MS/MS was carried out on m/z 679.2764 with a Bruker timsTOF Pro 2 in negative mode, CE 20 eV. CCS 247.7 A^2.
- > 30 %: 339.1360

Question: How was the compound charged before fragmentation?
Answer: [2M-H]-
Question: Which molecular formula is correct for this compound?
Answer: C19H20N2O4
Question: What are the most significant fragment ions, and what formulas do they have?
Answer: 339.1360 C19H19N2O4-
